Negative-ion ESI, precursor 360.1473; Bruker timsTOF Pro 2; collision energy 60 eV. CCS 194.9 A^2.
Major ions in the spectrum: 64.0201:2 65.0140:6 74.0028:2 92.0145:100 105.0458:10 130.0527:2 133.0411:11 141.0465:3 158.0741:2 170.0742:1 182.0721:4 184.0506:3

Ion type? [M-H]-. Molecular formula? C20H19N5O2. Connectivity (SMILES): CCCn1ccnc1-c1cccc(NC(=O)c2cc(-c3ccco3)[nH]n2)c1.
